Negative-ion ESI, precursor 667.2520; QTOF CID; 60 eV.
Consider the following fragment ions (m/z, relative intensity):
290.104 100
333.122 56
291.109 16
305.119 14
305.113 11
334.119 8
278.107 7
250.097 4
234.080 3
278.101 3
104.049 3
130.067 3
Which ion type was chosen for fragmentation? [2M-H]-
Formula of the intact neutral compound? C16H14N8O
Putative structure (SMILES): Cn1nnc2cc(C(=O)Nc3ccc(Cc4nnn[nH]4)cc3)ccc21
